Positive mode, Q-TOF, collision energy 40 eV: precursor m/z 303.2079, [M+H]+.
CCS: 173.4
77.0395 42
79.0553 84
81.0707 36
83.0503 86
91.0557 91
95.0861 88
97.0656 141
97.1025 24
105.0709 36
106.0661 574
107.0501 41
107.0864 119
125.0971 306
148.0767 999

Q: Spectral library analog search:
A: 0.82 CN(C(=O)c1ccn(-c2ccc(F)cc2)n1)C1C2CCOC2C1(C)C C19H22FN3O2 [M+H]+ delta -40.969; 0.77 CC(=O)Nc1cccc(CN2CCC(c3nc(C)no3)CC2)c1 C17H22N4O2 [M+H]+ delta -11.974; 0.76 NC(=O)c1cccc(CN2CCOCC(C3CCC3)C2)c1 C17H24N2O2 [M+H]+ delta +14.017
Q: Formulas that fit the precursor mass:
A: C16H31O3P (-1.5 ppm), C18H26N2O2 (+4.0 ppm), C13H27ClN6 (+6.8 ppm), C15H30N2O2S (-7.2 ppm); 13 CHNOPSFCl formulas within 10 ppm
Q: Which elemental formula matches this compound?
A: C18H26N2O2
Q: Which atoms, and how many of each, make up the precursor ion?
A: C18H27N2O2+
Q: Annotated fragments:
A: 148.0767 C9H10NO+, 125.0971 C8H13O+, 106.0661 C7H8N+
Q: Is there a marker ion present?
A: 91.0557 = benzyl/tropylium; 77.0395 = phenyl
Q: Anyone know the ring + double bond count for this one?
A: 7
Q: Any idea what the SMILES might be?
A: CC(=O)Nc1cccc(CN(C)C2C3CCOC3C2(C)C)c1
